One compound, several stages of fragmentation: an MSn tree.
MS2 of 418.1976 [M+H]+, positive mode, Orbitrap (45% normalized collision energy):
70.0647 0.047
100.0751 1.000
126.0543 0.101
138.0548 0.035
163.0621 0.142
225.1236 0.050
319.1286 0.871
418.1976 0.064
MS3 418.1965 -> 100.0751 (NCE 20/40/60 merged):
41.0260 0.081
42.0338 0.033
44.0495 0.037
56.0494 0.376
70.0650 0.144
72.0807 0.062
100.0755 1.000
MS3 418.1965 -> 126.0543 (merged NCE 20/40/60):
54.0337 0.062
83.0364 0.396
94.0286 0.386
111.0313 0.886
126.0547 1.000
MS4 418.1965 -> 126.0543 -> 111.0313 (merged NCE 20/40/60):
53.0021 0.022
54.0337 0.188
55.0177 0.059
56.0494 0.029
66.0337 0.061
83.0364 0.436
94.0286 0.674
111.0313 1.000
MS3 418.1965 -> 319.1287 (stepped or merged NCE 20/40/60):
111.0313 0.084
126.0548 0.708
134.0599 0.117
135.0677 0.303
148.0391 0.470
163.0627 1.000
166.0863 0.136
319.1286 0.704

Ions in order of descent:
C21H28N3O6+ -(C16H18N2O5)-> C5H10NO+
C21H28N3O6+ -(C15H20N2O4)-> C6H8NO2+ -(CH3)-> C5H5NO2+
C21H28N3O6+ -(C5H9NO)-> C16H19N2O5+
Q: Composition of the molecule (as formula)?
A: C21H27N3O6
Q: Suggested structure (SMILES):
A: COc1ccc(NC(=O)Cn2cc(OC)c(=O)cc2CN2CCOCC2)cc1OC
